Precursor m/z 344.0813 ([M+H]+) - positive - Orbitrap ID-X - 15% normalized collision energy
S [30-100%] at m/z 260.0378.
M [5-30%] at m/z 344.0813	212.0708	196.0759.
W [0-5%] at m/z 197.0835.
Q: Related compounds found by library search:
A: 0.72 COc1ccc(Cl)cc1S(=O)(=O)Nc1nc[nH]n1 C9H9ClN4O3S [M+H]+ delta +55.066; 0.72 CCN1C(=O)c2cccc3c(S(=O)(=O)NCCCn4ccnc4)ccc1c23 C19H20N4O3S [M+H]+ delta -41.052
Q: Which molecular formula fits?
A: C15H13N5O3S
Q: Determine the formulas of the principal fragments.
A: 260.0378 C13H10NO3S+; 196.0759 C13H10NO+
Q: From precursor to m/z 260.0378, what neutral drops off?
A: C2H4N4
Q: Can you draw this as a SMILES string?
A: CCN1C(=O)c2cccc3c(S(=O)(=O)Nc4ncn[nH]4)ccc1c23
